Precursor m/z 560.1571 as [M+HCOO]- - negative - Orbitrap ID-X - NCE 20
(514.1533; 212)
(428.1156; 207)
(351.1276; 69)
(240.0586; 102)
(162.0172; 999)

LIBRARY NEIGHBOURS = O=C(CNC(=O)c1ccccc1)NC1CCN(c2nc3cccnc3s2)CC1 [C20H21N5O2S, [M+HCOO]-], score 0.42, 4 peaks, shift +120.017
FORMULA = C27H25ClF3N3O2
GROUPS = amide; nitrile; benzene ring; pyridine; trifluoromethyl; aryl chloride
SMILES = c1(C(Cc2ccc(Cl)cc2)C(C)NC(=O)C(C)(C)Oc2ccc(C(F)(F)F)cn2)cccc(C#N)c1
